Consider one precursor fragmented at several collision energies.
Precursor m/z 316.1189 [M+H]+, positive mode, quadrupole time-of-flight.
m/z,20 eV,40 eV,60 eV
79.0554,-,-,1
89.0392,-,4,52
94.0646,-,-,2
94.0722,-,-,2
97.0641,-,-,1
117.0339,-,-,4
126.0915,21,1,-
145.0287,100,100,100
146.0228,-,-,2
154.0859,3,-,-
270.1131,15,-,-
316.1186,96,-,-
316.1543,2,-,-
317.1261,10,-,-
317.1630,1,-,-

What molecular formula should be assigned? C17H17NO5
Structure, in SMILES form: O=C(c1coc2ccccc12)N1CC2COCCC2(C(=O)O)C1
